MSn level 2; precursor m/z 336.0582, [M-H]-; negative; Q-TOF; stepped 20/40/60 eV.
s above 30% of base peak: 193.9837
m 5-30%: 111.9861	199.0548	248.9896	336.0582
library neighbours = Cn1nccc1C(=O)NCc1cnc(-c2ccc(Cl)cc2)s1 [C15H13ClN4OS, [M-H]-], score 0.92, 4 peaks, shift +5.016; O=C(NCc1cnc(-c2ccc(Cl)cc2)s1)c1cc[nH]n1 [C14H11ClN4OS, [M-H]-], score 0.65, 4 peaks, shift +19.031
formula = C15H16ClN3O2S
neutral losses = C4H9NO (morpholine) to 248.9896
smiles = N(Cc1cnc(-c2ccc(Cl)cc2)s1)C(=O)N1CCOCC1
